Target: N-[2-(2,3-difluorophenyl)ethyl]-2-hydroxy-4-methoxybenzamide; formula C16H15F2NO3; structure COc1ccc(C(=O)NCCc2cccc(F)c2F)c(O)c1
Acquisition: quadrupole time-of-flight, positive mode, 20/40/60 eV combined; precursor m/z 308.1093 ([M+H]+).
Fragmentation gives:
peak | mz | norm. int. [%] | label
--- | --- | --- | ---
1 | 75.023 | 4 | C6H3+
2 | 91.055 | 4 | C7H7+
3 | 95.050 | 13 | C6H7O+
4 | 101.039 | 16 | 
5 | 108.021 | 7 | 
6 | 110.037 | 3 | C6H6O2+
7 | 115.036 | 3 | C6H5F2+
8 | 121.046 | 6 | 
9 | 123.045 | 3 | C7H7O2+
10 | 125.060 | 5 | 
11 | 141.052 | 19 | C8H7F2+
12 | 151.040 | 100 | C8H7O3+
13 | 308.110 | 74 | C16H16F2NO3+
